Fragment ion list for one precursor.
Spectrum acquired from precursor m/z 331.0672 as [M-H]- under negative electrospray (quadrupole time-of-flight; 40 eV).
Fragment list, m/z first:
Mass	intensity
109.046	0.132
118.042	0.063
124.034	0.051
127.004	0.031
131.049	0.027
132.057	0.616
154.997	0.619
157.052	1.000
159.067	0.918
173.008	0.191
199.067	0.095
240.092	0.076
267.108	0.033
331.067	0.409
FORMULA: C15H13FN4O2S
RDBE: 11
GROUPS: aniline nitrogen; sulfonamide; benzene ring; pyridine; pyrazole; aryl fluoride
SMILES: Cc1ccc(F)cc1S(=O)(=O)Nc1cccnc1-n1cccn1
